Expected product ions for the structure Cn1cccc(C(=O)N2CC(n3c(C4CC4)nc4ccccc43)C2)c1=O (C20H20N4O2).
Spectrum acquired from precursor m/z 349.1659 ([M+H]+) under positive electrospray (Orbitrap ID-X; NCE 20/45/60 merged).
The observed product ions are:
80.049 2
136.039 88
154.050 70
185.107 3
191.082 7
349.166 100
